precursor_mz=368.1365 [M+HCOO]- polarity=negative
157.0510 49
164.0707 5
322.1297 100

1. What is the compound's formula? C17H17N5O2
2. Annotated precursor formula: C18H18N5O4-
3. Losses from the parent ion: CH2O2 (formic acid from the adduct) to 322.1297
4. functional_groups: phenol, guanidine, benzene ring, imidazole
5. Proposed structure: CCOc1cc(C2N=C(N)Nc3nc4ccccc4n32)ccc1O
6. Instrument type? Orbitrap ID-X
7. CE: NCE 20%
